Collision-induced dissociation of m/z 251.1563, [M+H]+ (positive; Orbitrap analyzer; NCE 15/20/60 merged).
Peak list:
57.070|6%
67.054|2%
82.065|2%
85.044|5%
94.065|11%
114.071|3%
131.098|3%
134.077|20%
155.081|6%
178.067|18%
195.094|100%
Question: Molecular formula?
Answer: C11H20F2N2O2
Question: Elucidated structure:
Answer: CC(C)(C)OC(=O)N1CCC(CN)C(F)(F)C1
Question: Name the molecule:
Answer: TERT-BUTYL 4-(AMINOMETHYL)-3,3-DIFLUOROPIPERIDINE-1-CARBOXYLATE
